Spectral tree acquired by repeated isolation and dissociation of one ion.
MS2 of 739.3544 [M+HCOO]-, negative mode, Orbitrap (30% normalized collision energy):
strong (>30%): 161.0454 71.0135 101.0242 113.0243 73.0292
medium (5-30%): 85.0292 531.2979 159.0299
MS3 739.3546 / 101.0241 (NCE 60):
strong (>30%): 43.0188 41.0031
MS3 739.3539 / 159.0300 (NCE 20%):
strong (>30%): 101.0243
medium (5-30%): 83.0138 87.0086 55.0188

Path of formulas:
C37H55O15-, minus C33H50O12 gives C4H5O3-
C37H55O15-, minus C31H48O10 gives C6H7O5-
Formula	C36H54O13
Class	Steroid lactones
Smiles	O(C)C1CC(OC2CCC3(C=O)C(CCC4C3CCC3(C)C(C5=CC(=O)OC5)CCC43O)C2)OC(C)C1OC1OC(CO)C(O)C(O)C1O
Name	Boivinide c
